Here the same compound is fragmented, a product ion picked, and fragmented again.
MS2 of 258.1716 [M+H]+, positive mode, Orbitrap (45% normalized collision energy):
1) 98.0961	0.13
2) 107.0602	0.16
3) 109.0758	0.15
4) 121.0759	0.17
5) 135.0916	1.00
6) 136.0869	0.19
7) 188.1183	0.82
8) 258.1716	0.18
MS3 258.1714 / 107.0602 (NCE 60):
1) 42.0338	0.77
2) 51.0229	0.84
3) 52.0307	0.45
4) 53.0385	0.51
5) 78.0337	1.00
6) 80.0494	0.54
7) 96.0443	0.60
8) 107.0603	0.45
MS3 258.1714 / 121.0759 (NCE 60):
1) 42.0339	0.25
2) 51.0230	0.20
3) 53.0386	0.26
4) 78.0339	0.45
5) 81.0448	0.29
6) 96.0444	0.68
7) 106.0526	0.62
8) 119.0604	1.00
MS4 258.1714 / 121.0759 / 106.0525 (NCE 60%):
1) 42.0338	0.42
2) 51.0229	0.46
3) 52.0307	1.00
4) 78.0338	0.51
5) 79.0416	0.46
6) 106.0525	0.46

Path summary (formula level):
C14H20N5+, minus C8H13N3 gives C6H7N2+
C14H20N5+, minus C7H11N3 gives C7H9N2+, minus CH3 gives C6H6N2+
What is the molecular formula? C14H19N5
Propose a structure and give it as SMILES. c1(C)cnc(C)c(N2CCC(c3ncc[nH]3)CC2)n1
